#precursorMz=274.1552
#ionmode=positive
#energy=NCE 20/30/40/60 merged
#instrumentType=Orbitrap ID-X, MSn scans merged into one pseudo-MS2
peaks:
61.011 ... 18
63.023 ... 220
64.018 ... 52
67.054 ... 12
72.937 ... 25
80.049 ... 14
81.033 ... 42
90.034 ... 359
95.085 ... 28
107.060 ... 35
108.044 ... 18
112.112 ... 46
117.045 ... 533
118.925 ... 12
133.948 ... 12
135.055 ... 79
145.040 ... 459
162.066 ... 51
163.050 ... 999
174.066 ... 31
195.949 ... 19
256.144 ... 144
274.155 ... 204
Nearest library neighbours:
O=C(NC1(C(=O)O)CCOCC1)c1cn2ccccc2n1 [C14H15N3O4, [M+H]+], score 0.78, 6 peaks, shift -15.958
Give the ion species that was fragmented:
[M+H]+
Candidate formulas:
C15H19N3O2 (+0.7 ppm), C8H19N9S (-1.8 ppm), C10H22F3N3S (-2.7 ppm), C12H23ClF3N (+3.0 ppm), C10H20ClN7 (+3.9 ppm); 7 CHNOPSFCl formulas within 5 ppm
Neutral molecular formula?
C15H19N3O2
Neutral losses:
H2O (water) to 256.144
Enter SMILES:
O=C(NCC(O)C1CCCC1)c1cc2cccnc2[nH]1
